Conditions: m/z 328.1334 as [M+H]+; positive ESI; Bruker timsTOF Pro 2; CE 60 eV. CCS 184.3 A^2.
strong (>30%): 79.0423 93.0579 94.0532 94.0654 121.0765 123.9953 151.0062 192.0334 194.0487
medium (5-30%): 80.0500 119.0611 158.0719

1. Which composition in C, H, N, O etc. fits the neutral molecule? C17H18ClN5
2. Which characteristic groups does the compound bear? aniline nitrogen; nitrile; pyridine; piperazine; aryl chloride
3. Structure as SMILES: C1CN(c2nc(C)c(C#N)cc2Cl)CC(C)N1c1ccncc1
